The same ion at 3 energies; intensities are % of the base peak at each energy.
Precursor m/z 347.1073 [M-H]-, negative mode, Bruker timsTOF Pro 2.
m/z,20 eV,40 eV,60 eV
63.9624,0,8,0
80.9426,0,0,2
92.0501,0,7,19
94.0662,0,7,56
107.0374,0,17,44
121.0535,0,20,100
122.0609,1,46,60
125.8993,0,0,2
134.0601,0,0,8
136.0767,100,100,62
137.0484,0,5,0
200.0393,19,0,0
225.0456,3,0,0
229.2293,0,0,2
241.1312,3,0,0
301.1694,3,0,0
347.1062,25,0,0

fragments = 200.0393 C8H10NO3S-, 122.0609 C7H8NO-, 121.0535 C7H7NO-, 107.0374 C6H5NO-, 94.0662 C6H8N-, 92.0501 C6H6N-
formula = C17H20N2O4S
smiles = Cn1ccc(CS(=O)(=O)CC(=O)NCCc2ccccc2)cc1=O
